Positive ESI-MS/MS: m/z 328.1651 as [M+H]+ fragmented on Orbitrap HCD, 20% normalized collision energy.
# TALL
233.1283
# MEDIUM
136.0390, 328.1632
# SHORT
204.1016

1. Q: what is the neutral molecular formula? C18H21N3O3
2. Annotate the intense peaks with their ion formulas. 233.1283 C13H17N2O2+, 204.1016 C12H14NO2+, 136.0390 C7H6NO2+
3. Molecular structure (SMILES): N1(C(=O)c2cccnc2OC)CCCC(COc2ccncc2)C1
